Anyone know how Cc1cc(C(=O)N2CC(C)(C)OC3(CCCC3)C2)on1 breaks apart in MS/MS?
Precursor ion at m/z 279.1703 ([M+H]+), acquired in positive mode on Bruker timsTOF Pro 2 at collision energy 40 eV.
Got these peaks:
major: [79.0553 [C6H7+], 81.0707 [C6H9+], 82.0297 [C4H4NO+], 110.0245 [C5H4NO2+]]
moderate: [77.0393 [C6H5+], 84.0452 [C4H6NO+], 109.0404 [C5H5N2O+], 127.0511 [C5H7N2O2+], 181.0982 [C9H13N2O2+]]
minor: [91.0547 [C7H7+], 93.0702 [C7H9+], 95.0867 [C7H11+], 96.0810 [C6H10N+], 98.0614 [C5H8NO+], 107.0863 [C8H11+], 122.0600 [C7H8NO+], 139.0513 [C6H7N2O2+], 140.0714 [C7H10NO2+], 152.1437 [C10H18N+]]
